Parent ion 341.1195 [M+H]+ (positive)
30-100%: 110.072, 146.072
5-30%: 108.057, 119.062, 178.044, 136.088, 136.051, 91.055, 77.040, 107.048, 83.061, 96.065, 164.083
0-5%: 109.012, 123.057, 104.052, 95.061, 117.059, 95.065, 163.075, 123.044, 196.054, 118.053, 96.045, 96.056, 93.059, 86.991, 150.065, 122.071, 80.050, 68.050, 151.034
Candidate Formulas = C18H14F2N4O (-4.0 ppm), C16H16N6OS (+4.7 ppm), C10H18ClF5N4O (+9.7 ppm); 80 CHNOPSFCl formulas within 10 ppm
Formula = C16H16N6OS
Smiles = Cn1cc(N2CCC(Sc3ncn(-c4ccccc4)n3)C2=O)cn1
Instrument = Bruker timsTOF Pro 2
Collision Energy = 60 eV
Ccs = 182.2
